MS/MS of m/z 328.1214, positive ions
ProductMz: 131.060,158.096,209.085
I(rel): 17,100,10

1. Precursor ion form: [M+H]+
2. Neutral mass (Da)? 327.1138
3. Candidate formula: C18H18ClN3O
4. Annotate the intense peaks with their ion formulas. 158.096 C11H12N+, 131.060 C8H7N2+
5. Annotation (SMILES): Cc1cc2cc(CNC(=O)Nc3ccc(Cl)cc3)ccc2n1C
6. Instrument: Orbitrap ID-X
7. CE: NCE 60%
